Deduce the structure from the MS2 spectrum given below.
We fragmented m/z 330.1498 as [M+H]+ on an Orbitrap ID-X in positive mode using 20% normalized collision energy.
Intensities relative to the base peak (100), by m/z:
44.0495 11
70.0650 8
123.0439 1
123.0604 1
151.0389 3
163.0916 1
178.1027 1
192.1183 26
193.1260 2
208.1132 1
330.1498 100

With [M+H]+ as the ion type, we get M = 330.1498 - 1.0073 = 329.1425.
formula_candidates=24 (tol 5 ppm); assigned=C19H20FNO3; error=-0.6 ppm; rdbe=10
Going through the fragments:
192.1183 C12H15FN+, loss of C7H6O3
151.0389 C8H7O3+, loss of C11H14FN
70.0650 C4H8N+, loss of C15H13FO3
44.0495 C2H6N+, loss of C17H15FO3
Fragment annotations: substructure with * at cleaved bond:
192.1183 *CC1CNCCC1c1ccc(F)cc1
151.0389 *COc1ccc2c(c1)OCO2
It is paroxetine, C19H20FNO3; SMILES string Fc1ccc(C2CCNCC2COc2ccc3c(c2)OCO3)cc1.
